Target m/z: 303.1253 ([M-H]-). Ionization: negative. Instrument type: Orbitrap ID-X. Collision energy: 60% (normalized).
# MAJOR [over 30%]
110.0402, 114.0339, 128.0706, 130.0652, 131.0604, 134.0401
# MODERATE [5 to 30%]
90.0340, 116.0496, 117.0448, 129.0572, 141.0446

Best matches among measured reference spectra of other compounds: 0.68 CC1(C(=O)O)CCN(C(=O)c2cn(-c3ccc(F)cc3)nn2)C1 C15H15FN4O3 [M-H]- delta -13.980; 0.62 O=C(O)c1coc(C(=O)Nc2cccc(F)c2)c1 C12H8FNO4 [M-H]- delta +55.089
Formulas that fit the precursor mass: C18H24S2 (+2.1 ppm), C11H22F2O7 (-2.6 ppm), C15H17FN4O2 (-3.2 ppm); 19 CHNOPSFCl formulas within 5 ppm
What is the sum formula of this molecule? C15H17FN4O2
Key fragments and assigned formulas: 141.0446 C9H5N2-, 128.0706 C6H10NO2-, 90.0340 C6H4N-
Predicted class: Triazoles
What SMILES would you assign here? O=C(O)C1CCN(Cc2cnnn2-c2ccccc2F)CC1
